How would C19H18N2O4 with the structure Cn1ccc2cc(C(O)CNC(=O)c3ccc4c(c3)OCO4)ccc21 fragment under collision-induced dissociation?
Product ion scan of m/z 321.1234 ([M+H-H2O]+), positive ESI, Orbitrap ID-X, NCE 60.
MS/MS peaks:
65.0382 75 C5H5+
121.0280 111 C7H5O2+
139.0386 45
149.0229 999 C8H5O3+
